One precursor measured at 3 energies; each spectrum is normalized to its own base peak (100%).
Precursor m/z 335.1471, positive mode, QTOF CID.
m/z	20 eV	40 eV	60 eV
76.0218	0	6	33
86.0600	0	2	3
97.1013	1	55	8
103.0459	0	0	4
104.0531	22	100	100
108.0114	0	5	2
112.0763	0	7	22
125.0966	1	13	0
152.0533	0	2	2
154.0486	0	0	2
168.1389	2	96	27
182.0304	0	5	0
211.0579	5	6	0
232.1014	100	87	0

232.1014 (C10H18NO3S+) rules the low-energy spectrum, and 104.0531 (C4H10NS+) rules the high-energy one.
Question: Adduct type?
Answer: [M+H]+
Question: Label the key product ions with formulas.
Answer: 232.1014 C10H18NO3S+; 168.1389 C10H18NO+; 125.0966 C8H13O+; 112.0763 C6H10NO+; 104.0531 C4H10NS+; 97.1013 C7H13+; 76.0218 C2H6NS+
Question: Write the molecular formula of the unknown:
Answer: C14H26N2O3S2
Question: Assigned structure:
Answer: CC1(C)CC(CC(=O)NCCS(=O)(=O)N2CCSCC2)C1
